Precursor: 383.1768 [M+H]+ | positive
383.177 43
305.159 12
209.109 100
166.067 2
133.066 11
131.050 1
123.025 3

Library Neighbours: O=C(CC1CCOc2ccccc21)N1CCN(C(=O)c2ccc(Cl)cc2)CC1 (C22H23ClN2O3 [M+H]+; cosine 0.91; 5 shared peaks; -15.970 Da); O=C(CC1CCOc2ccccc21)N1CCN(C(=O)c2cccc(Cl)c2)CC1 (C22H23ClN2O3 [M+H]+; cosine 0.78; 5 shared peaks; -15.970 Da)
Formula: C22H23FN2O3
Fragments: 209.109 C11H14FN2O+, 123.025 C7H4FO+
Smiles: O=C(CC1CCOc2ccccc21)N1CCN(C(=O)c2cccc(F)c2)CC1
Name: 2-(3,4-dihydro-2H-1-benzopyran-4-yl)-1-[4-(3-fluorobenzoyl)piperazin-1-yl]ethan-1-one
Instrument: Bruker timsTOF Pro 2
Collision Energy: 20 eV
Ccs: 191.4
